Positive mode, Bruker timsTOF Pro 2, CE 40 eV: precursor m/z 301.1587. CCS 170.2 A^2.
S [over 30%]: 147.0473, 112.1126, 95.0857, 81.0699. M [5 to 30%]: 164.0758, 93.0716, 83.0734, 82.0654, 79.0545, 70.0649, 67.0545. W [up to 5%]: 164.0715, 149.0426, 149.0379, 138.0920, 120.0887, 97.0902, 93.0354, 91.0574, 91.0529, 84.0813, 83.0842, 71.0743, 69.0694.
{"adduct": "[M+H]+", "formula": "C14H24N2O3S", "smiles": "O=C(NCC1CCS(=O)(=O)CC1)NCC1(C2CC2)CC1"}
